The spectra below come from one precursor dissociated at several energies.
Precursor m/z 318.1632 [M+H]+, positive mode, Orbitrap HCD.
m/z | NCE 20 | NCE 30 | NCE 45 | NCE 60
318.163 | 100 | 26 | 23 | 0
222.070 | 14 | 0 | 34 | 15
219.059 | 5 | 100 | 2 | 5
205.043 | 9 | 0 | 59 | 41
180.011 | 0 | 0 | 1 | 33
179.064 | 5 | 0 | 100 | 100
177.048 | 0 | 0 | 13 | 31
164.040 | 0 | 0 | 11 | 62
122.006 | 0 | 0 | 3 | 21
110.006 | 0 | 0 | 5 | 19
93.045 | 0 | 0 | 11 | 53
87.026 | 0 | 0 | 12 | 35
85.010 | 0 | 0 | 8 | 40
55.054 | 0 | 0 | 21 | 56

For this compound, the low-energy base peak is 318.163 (C17H24N3OS+) and the high-energy base peak is 179.064 (C9H11N2S+).
formula	C17H23N3OS
name	4-ETHYL-N-(4-METHYLCYCLOHEXYL)-2-(1H-PYRROL-1-YL)-1,3-THIAZOLE-5-CARBOXAMIDE
smiles	CCc1nc(-n2cccc2)sc1C(=O)NC1CCC(C)CC1
